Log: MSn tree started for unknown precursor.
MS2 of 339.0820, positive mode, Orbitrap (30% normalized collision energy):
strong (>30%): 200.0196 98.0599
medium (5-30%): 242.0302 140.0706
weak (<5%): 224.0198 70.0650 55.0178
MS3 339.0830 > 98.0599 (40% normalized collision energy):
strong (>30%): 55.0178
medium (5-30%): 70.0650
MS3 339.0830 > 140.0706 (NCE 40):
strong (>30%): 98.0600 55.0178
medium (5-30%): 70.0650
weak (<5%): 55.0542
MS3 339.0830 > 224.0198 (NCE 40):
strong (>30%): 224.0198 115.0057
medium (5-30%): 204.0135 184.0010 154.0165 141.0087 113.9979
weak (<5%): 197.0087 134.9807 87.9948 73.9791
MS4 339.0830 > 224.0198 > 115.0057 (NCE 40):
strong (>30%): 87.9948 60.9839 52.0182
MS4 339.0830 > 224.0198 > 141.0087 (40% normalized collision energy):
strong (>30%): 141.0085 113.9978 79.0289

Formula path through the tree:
C12H15ClF3N4O2+ -(C7H7ClF3N3O)-> C5H8NO+
C12H15ClF3N4O2+ -(C5H5ClF3N3)-> C7H10NO2+
C12H15ClF3N4O2+ -(C5H9NO2)-> C7H6ClF3N3+ -(C3H2F3N)-> C4H4ClN2+
C12H15ClF3N4O2+ -(C5H9NO2)-> C7H6ClF3N3+ -(C2H2F3)-> C5H4ClN3+
{"adduct": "[M+H]+", "formula": "C12H14ClF3N4O2", "smiles": "O=C(CC1CCCC(=O)N1)Nc1nn(CC(F)(F)F)cc1Cl"}
